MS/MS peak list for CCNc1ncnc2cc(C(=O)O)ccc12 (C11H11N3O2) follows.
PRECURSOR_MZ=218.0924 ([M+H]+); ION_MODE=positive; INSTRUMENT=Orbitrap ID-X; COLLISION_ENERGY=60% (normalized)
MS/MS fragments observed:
abundant	173.035 [C9H5N2O2+] / 190.061 [C9H8N3O2+]
less abundant	90.034 / 117.045 / 119.060 / 127.029 [C8H3N2+] / 129.045 [C8H5N2+] / 144.056 [C8H6N3+] / 145.040 [C8H5N2O+] / 146.024 / 163.050 / 202.061 [C10H8N3O2+]
low abundance	92.049 / 146.071 [C8H8N3+] / 189.066
